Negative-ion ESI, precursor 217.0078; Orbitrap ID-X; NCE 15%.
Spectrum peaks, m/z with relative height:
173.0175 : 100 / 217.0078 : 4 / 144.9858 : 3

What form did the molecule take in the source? [M-H]-. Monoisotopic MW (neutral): 218.0150. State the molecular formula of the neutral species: C10H6N2O2S. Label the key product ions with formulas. 173.0175 C9H5N2S-. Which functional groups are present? carboxylic acid, pyridine, thiophene, imidazole. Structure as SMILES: c12cc(C(=O)O)sc1nc1ccccn12.
